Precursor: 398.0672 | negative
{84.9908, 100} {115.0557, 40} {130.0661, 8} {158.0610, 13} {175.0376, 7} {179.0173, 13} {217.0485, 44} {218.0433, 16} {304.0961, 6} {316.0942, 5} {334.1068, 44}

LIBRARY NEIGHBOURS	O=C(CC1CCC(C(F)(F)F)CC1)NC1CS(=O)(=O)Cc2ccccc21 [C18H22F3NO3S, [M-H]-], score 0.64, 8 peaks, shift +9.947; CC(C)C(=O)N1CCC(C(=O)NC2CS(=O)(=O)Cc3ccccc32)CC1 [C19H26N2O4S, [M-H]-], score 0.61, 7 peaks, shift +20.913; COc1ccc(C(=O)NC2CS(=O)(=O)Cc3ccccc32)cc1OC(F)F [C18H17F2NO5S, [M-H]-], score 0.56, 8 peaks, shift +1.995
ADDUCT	[M-H]-
FORMULA	C18H16F3NO4S
PRECURSOR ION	C18H15F3NO4S-
FRAGMENTS	334.1068 C18H15F3NO2-; 218.0433 C9H7F3NO2-; 217.0485 C10H8F3O2-; 115.0557 C9H7-; 84.9908 CF3O-
SMILES	Cc1cc(C(=O)NC2CS(=O)(=O)Cc3ccccc32)ccc1OC(F)(F)F
INSTRUMENT	Bruker timsTOF Pro 2
COLLISION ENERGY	40 eV
CCS	191.1
